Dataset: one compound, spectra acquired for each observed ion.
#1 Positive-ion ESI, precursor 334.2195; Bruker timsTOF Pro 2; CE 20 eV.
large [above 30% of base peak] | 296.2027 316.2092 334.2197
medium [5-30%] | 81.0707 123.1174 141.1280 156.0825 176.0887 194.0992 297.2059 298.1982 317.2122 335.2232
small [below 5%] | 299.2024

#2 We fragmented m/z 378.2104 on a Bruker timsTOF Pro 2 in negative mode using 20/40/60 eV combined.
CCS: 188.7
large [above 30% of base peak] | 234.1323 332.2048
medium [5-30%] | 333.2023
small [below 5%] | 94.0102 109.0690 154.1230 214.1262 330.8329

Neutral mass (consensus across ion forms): 333.2122 from 334.2195 as [M+H]+; 333.2122 from 378.2104 as [M+HCOO]-
So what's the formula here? C17H29F2NO3
Annotate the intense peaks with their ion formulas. from the [M+H]+ precursor, 316.2092 C17H28F2NO2+, 298.1982 C17H26F2NO+, 176.0887 C8H12F2NO+, 141.1280 C9H17O+, 123.1174 C9H15+
Elucidated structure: O=C(NC(CCO)C1CCCCC1)C(F)(F)C1(O)CCCCC1
